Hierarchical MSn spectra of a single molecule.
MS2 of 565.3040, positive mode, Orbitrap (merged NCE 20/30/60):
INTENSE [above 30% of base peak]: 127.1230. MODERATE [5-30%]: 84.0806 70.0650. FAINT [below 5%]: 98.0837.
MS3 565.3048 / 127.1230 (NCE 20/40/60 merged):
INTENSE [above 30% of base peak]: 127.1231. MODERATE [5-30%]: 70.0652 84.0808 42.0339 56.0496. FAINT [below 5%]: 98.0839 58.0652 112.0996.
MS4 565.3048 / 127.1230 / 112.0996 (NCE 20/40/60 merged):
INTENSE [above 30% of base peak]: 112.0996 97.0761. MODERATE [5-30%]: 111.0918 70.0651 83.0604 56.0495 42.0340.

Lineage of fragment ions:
C32H37N8O2+, minus C25H22N6O2 gives C7H15N2+, minus CH3 gives C6H12N2+
Precursor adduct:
[M+H]+
Give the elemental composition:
C32H36N8O2
2D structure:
Cc1cccc(Cn2nc(C3CC3)c3c(NC(=O)c4cnc5cc(OCCN6CCN(C)CC6)ccn45)cccc32)n1
